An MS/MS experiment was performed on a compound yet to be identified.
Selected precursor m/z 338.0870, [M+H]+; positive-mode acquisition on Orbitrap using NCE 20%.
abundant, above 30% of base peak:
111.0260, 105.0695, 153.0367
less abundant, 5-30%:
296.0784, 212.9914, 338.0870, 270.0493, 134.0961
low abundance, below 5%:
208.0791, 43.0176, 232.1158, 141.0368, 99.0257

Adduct [M+H]+ -> M = 338.0870 - 1.0073 = 337.0797 Da
Formula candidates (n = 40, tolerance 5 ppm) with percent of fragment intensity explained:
C11H20ClN5OS2 -0.2 ppm, 99%
C10H20N5O2PS2 +0.4 ppm, 100%
C9H16FN7O2S2 +1.9 ppm, 100%
C16H19NO3S2 -2.7 ppm, 98%
Equal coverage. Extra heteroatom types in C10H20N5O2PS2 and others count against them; C16H19NO3S2 stands (-2.7 ppm, RDBE 8).
What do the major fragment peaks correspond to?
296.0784 C14H18NO2S2+, loss of C2H2O
212.9914 C8H7NO2S2+, loss of C8H13O
153.0367 C8H9OS+, loss of C8H11NO2S
111.0260 C6H7S+, loss of C10H13NO3S
105.0695 C8H9+, loss of C8H11NO3S2
Each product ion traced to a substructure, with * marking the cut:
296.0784 *c1ccc(CCNS(=O)(=O)CCc2ccccc2)s1
153.0367 *CCc1ccc(C(C)=O)s1
111.0260 *CCc1ccc(*)s1
105.0695 *CCc1ccccc1
This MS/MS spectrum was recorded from CC(=O)c1ccc(CCNS(=O)(=O)CCc2ccccc2)s1, which has the formula C16H19NO3S2.
